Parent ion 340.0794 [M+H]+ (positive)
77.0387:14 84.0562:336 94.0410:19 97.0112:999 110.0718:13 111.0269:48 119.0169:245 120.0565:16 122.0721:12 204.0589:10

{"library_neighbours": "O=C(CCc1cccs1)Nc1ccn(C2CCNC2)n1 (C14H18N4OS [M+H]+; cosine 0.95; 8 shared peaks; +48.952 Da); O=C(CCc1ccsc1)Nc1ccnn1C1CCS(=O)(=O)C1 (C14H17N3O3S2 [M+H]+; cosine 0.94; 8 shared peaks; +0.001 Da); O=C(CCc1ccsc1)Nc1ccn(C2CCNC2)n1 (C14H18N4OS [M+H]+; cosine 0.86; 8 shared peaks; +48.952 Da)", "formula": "C14H17N3O3S2", "fragments": "119.0169 C4H7O2S+; 111.0269 C6H7S+; 97.0112 C5H5S+; 84.0562 C3H6N3+", "smiles": "O=C(CCc1cccs1)Nc1ccnn1C1CCS(=O)(=O)C1", "name": "N-[1-(1,1-dioxo-1lambda6-thiolan-3-yl)-1H-pyrazol-5-yl]-3-(thiophen-2-yl)propanamide", "instrument": "Bruker timsTOF Pro 2", "collision_energy": "60 eV", "ccs": "170.7"}
